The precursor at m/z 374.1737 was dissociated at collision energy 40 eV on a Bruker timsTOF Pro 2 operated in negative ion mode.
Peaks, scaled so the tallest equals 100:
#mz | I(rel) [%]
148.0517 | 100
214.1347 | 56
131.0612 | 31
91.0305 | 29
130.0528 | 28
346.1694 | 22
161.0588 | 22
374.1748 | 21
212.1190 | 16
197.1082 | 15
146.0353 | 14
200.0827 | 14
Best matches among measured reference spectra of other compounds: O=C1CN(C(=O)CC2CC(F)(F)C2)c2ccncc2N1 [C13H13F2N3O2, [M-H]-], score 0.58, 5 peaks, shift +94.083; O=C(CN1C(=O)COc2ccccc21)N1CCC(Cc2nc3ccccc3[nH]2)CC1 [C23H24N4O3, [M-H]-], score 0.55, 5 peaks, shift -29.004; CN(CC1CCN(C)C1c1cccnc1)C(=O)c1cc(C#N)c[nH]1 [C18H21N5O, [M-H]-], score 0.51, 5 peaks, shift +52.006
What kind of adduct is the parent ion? [M-H]-
Determine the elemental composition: C20H21N7O
Which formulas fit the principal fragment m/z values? 214.1347 C13H16N3-, 131.0612 C8H7N2-, 130.0528 C8H6N2-
Functional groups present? amide, benzene ring, pyridine, piperidine, imidazole
Enter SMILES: Cn1nnc2c(C(=O)N3CCC(Cc4nc5ccccc5[nH]4)CC3)ccnc21
